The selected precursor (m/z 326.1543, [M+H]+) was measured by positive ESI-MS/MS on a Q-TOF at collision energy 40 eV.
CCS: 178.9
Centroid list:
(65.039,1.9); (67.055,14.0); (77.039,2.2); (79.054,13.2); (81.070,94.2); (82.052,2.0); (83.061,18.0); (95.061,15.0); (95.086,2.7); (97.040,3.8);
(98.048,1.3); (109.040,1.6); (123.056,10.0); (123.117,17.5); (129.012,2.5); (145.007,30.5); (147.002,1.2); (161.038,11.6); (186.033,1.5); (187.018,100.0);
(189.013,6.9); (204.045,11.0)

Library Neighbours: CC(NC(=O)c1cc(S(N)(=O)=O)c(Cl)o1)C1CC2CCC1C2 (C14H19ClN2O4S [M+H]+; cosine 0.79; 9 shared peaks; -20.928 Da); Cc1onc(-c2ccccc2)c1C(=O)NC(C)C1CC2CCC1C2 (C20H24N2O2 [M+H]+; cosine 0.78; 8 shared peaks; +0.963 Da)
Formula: C15H23N3O3S
Rdbe: 6
Name: N-(1-{bicyclo[2.2.1]heptan-2-yl}ethyl)-2-[(1-methyl-1H-imidazol-2-yl)sulfonyl]acetamide
Smiles: CC(NC(=O)CS(=O)(=O)c1nccn1C)C1CC2CCC1C2
